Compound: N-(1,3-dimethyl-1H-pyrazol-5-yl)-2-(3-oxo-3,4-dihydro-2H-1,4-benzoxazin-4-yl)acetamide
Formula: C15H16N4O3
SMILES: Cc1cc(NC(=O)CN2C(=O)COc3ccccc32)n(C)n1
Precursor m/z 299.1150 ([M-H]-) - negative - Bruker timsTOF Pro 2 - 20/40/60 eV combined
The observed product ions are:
HIGH at m/z 299.1152 [C15H15N4O3-] / 148.0404 [C8H6NO2-] / 120.0460 [C7H6NO-] / 118.0303 [C7H4NO-].
MID at m/z 93.0351 [C6H5O-] / 271.1205 [C14H15N4O2-] / 110.0731 [C5H8N3-] / 134.0612 [C8H8NO-] / 162.0560 [C9H8NO2-].
LOW at m/z 146.0249 [C8H4NO2-] / 188.0348 [C10H6NO3-] / 132.0465 [C8H6NO-] / 95.0491 [C6H7O-].
